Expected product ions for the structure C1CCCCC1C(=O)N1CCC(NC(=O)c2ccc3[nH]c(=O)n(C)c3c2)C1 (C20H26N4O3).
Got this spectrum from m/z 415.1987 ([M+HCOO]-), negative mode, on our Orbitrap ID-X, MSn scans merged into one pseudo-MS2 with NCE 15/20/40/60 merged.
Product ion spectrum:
# Tall (>30%)
369.1929 [C20H25N4O3-]; 147.0561 [C8H7N2O-]
# Medium (5-30%)
132.0328 [C7H4N2O-]; 172.0514 [C9H6N3O-]; 190.0618 [C9H8N3O2-]
# Short (<5%)
200.0825 [C11H10N3O-]; 216.0776 [C11H10N3O2-]; 146.0486 [C8H6N2O-]
